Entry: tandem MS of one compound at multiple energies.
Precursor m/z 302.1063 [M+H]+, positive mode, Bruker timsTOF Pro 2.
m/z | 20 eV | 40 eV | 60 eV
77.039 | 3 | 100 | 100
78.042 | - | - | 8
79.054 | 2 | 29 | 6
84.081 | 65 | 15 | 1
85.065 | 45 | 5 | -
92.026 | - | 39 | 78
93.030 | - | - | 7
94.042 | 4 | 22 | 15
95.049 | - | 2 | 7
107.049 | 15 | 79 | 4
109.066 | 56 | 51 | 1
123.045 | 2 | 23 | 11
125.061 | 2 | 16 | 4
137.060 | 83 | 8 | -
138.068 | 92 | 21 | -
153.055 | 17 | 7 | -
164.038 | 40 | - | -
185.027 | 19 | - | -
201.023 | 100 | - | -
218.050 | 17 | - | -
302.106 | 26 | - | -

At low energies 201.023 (C8H9O4S+) dominates the spectrum; 77.039 (C6H5+) does so at high energies.
Question: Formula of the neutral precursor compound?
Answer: C13H19NO5S
Question: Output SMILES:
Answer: COc1ccc(OC)c(S(=O)(=O)NCC2CCCO2)c1
Question: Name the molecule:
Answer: 2,5-dimethoxy-N-[(oxolan-2-yl)methyl]benzene-1-sulfonamide
